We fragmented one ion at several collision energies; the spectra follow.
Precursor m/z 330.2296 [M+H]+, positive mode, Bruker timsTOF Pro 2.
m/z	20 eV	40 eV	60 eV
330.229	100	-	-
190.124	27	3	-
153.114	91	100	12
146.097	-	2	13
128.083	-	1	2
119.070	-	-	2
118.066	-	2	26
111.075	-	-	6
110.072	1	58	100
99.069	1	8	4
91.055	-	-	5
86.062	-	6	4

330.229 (C18H28N5O+) dominates at low energy and 110.072 (C5H8N3+) at high energy.
Formula: C18H27N5O
Smiles: CCc1nc(CN(C)CC2OCCN(C)C2c2ccccc2)n[nH]1
